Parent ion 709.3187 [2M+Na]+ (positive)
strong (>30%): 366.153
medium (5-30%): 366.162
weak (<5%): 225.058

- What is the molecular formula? C17H21N5O3
- Which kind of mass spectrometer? Bruker timsTOF Pro 2
- Collision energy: 60 eV
